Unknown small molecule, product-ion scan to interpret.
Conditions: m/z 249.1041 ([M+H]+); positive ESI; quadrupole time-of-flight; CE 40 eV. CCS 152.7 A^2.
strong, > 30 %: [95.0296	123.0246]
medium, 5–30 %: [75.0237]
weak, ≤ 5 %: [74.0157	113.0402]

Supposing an [M+H]+ ion, M works out to 249.1041 - 1.0073 = 248.0968 Da.
Of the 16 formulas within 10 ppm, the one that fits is C13H13FN2O2 (+2.9 ppm, RDBE 8).
Product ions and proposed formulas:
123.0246 C7H4FO+, loss of C6H10N2O
95.0296 C6H4F+, loss of C7H10N2O2
74.0157 C6H2+, loss of C7H12FN2O2
Likely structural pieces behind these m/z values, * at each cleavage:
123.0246 *C(=O)c1cccc(F)c1
95.0296 *c1cccc(F)c1
74.0157 *c1cccc(*)c1
Solution: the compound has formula C13H13FN2O2 and SMILES Cc1cc(CN(C)C(=O)c2cccc(F)c2)no1.
